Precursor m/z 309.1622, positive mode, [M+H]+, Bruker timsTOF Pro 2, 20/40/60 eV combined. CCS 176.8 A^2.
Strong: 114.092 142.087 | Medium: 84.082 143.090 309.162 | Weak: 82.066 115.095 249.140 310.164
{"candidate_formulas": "C16H21FN2O3 (+4.2 ppm), C13H26Cl2N4 (+4.8 ppm), C11H19F3N6O (-7.5 ppm), C14H29O3PS (-8.4 ppm), C15H29ClO2S (-8.9 ppm); 29 CHNOPSFCl formulas within 10 ppm", "formula": "C16H21FN2O3", "groups": "ester; amide; methoxy; tertiary amine; benzene ring; pyrrolidine; aryl fluoride", "smiles": "COC(=O)C1CCCN1CCC(=O)Nc1ccc(C)c(F)c1"}
